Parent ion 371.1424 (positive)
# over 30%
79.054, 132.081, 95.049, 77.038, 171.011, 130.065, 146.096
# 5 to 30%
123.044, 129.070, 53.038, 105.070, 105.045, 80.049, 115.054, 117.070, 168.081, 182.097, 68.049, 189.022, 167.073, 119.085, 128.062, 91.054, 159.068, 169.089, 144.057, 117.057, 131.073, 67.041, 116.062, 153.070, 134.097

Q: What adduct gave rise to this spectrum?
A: [M+H]+
Q: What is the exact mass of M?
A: 370.1351
Q: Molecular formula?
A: C20H22N2O3S
Q: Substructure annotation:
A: methoxy; tertiary amine; sulfonamide; benzene ring; alkyne
Q: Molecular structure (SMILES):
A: COc1ccccc1S(=O)(=O)NCC#CCN1CCc2ccccc2C1
Q: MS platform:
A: Orbitrap ID-X
Q: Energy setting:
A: 60% (normalized)
